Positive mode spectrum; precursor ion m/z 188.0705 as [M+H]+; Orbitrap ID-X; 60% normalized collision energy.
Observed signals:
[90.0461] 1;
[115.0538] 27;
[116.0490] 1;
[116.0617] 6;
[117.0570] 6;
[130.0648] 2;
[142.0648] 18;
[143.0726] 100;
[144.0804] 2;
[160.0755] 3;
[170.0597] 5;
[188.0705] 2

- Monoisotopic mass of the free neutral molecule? 187.0633
- Elemental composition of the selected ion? C11H10NO2+
- Peak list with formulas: 170.0597 C11H8NO+; 143.0726 C10H9N+; 142.0648 C10H8N+
- Fragment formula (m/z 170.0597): C11H8NO+
- Which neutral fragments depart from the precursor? H2O (water) to 170.0597; CH2O2 (formic acid (or H2O + CO)) to 142.0648
- Which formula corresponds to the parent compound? C11H9NO2
- In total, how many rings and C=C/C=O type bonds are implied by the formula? 8
- What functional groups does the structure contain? carboxylic acid; benzene ring; pyridine
- SMILES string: O=C(O)Cc1cnc2ccccc2c1
- What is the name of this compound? 2-(QUINOLIN-3-YL)ACETIC ACID
